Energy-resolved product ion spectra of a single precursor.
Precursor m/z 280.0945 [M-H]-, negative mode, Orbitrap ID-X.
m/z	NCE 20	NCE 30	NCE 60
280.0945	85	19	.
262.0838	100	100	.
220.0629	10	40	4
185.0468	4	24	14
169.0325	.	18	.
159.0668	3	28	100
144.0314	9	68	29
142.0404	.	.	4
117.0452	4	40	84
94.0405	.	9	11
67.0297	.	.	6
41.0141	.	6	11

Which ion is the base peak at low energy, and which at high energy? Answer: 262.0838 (C13H8N7-) and 159.0668 (C8H7N4-), respectively.
{"formula": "C13H11N7O", "smiles": "Nc1nccnc1C(=O)Nc1ccccc1-c1ncn[nH]1"}
